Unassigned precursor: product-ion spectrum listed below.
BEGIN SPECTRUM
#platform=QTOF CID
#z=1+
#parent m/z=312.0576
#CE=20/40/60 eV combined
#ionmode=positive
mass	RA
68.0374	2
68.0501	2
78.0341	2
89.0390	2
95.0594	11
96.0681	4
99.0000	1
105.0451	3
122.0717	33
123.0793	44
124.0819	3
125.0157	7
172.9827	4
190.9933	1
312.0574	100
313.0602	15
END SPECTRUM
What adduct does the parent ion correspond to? [M+H]+. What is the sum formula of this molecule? C13H14ClN3O2S. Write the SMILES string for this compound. Cc1cccc(S(=O)(=O)N2CCCc3n[nH]cc32)c1Cl.
